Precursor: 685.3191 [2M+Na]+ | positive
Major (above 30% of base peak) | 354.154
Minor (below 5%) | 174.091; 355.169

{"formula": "C16H21N5O3", "fragments": "354.154 C16H21N5NaO3+", "smiles": "Cn1c(NC2CCN(C(=O)C3CC3)CC2)c(C#N)c(=O)n(C)c1=O", "instrument": "Bruker timsTOF Pro 2", "collision_energy": "60 eV", "ccs": "240.5"}
